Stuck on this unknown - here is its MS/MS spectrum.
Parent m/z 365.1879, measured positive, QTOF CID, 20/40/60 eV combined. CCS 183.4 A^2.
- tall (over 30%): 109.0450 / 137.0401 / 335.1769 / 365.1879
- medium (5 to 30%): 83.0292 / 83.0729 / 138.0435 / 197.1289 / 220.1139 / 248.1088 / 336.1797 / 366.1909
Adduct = [M+H]+
Formula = C19H25FN2O4
Smiles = O=C(C1CCN(Cc2cc(F)cc3c2OCOC3)CC1)N1CCOCC1
